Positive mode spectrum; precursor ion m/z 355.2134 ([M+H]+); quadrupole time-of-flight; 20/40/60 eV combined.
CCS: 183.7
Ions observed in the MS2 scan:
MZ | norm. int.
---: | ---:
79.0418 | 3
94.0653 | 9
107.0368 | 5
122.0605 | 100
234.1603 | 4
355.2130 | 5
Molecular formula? C20H26N4O2
Which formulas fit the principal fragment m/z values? 234.1603 C13H20N3O+, 122.0605 C7H8NO+, 94.0653 C6H8N+, 79.0418 C5H5N+
Give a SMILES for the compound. CCc1[nH]ccc1C(=O)N1CC2CCCC2(c2nc(CC3CC3)no2)C1
